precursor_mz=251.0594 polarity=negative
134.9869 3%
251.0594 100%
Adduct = [M-H]-
Candidate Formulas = C9H16O6S (-0.3 ppm), C5H12F4N4OS (-0.5 ppm), C12H13ClN2O2 (+0.5 ppm), C10H9FN4O3 (+3.2 ppm); 10 CHNOPSFCl formulas within 5 ppm
Formula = C12H13ClN2O2
Smiles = CNC(=O)c1ccc(Cl)c(NC(=O)C2CC2)c1
Instrument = Orbitrap ID-X
Collision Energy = stepped or merged NCE 20/30/60
